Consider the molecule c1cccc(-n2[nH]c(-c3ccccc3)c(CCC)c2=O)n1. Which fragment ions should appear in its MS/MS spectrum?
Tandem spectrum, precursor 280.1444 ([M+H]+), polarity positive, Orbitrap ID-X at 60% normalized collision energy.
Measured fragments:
Strong, > 30 % | 96.0443 / 104.0494 / 121.0396
Medium, 5–30 % | 78.0337 / 91.0541 / 93.0446 / 94.0525 / 95.0603 / 107.0603 / 143.0730 / 158.0966 / 196.0873
